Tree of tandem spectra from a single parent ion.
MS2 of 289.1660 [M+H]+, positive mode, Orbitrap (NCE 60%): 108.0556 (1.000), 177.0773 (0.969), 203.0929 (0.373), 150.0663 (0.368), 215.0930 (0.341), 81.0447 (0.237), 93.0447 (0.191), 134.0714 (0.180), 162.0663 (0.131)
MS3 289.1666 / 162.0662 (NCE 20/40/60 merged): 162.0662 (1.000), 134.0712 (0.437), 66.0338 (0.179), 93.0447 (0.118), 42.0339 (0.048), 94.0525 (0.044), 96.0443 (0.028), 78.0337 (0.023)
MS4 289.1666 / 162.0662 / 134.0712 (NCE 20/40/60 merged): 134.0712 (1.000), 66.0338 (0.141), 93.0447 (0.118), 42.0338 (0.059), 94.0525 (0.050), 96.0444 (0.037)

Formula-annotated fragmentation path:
C15H21N4O2+, minus C7H13NO gives C8H8N3O+, minus CO gives C7H8N3+
{"formula": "C15H20N4O2", "smiles": "Cc1nnc2ccc(C(=O)NC3CCOC(C)(C)C3)cn12"}
